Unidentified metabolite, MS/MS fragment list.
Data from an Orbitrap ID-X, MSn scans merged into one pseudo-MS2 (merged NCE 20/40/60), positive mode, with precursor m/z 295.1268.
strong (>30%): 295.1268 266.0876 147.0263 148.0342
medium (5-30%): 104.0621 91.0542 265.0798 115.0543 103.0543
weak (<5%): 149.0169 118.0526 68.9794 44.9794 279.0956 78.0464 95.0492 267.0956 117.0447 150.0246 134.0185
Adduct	[M+H]+
Neutral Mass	294.1191
Precursor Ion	C18H19N2S+
Fragments	266.0876 C16H14N2S+; 104.0621 C8H8+; 91.0542 C7H7+
Formula	C18H18N2S
Rdbe	11
Class	Organoheterocyclic compounds > Azoles > Thiazoles
Groups	benzene ring; pyridine; thiazole
Smiles	CCCc1cc(-c2nc(-c3ccc(C)cc3)cs2)ccn1
Name	Fatostatin
